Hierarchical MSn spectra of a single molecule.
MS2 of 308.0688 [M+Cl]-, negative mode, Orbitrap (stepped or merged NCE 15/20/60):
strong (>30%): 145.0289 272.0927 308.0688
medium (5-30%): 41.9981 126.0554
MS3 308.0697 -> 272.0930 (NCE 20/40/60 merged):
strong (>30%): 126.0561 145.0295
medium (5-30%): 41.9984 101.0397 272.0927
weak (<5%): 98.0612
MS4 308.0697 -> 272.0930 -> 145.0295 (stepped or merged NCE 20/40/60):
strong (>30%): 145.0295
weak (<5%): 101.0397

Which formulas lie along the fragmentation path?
C15H15ClNO4- -(ClH)-> C15H14NO4- -(C6H9NO2)-> C9H5O2-
Formula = C15H15NO4
Smiles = O=C(NCC1(O)CCC1)c1cc(=O)c2ccccc2o1
